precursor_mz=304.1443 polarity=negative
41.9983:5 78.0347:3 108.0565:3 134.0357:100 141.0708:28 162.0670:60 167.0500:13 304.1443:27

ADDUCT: [M-H]-
FORMULA: C19H19N3O
FRAGMENTS: 162.0670 C8H8N3O-, 141.0708 C11H9-, 134.0357 C6H4N3O-
DIAGNOSTIC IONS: 41.9983 = cyanate
NAME: CDK5 inhibitor 20-223
SMILES: O=C(Cc1ccc2ccccc2c1)Nc1cc(C2CCC2)[nH]n1
INSTRUMENT: Orbitrap ID-X, MSn scans merged into one pseudo-MS2
COLLISION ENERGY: stepped or merged NCE 20/30/40/60
